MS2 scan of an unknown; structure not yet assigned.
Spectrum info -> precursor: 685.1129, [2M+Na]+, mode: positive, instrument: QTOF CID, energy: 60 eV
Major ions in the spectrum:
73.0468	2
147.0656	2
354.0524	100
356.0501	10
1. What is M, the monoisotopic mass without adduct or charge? 331.0627
2. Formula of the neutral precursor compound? C15H13N3O4S
3. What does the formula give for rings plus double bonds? 11
4. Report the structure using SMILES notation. CS(=O)(=O)c1ccccc1-n1cc(NC(=O)c2ccco2)cn1
